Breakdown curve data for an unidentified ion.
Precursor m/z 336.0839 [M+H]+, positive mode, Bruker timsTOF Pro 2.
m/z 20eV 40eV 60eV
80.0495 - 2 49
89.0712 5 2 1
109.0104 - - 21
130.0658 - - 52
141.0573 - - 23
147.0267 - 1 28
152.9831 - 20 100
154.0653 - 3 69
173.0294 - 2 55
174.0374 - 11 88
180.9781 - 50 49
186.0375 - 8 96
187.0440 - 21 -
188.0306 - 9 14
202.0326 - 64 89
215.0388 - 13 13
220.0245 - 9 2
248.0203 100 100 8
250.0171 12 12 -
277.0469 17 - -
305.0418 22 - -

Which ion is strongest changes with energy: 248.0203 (C12H10NOS2+) at the low end, 152.9831 (C7H5S2+) at the high end.
{"fragments": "305.0418 C14H13N2O2S2+, 277.0469 C13H13N2OS2+, 248.0203 C12H10NOS2+, 215.0388 C12H9NOS+, 202.0326 C11H8NOS+, 186.0375 C11H8NS+, 174.0374 C10H8NS+, 173.0294 C10H7NS+", "formula": "C15H17N3O2S2", "smiles": "c12c(sc(-n3cccc3)c1C(=O)NCC(=O)NC)CSCC2"}
